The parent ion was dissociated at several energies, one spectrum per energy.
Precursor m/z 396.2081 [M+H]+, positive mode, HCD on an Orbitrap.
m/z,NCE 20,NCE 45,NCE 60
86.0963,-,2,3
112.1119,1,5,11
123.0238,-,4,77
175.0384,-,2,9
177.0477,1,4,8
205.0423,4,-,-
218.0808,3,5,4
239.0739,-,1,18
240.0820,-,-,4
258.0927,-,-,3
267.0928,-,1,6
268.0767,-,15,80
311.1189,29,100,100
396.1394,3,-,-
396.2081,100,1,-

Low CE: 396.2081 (C23H27FN3O2+) most intense. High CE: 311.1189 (C18H16FN2O2+) most intense.
Fragments: 311.1189 C18H16FN2O2+, 268.0767 C16H11FNO2+, 239.0739 C15H10FNO+, 123.0238 C7H4FO+, 112.1119 C7H14N+
Formula: C23H26FN3O2
Smiles: O=C(NCCN1CCCCC1)c1ccc2c(c1)N(C(=O)c1ccc(F)cc1)CC2
